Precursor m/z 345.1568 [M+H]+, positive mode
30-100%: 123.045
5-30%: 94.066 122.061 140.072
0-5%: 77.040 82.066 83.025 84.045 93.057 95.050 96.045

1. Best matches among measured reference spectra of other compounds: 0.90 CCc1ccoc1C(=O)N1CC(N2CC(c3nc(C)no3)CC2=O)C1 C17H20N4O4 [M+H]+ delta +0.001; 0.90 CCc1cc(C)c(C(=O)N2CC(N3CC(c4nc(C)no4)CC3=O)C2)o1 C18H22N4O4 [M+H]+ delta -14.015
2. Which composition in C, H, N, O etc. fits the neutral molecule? C17H20N4O4
3. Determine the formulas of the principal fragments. 123.045 C7H7O2+, 122.061 C7H8NO+, 94.066 C6H8N+
4. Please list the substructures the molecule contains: amide, lactam, furan
5. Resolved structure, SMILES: Cc1noc(C2CC(=O)N(C3CN(C(=O)c4oc(C)cc4C)C3)C2)n1
6. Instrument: Bruker timsTOF Pro 2
7. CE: 60 eV
8. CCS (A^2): 182.7
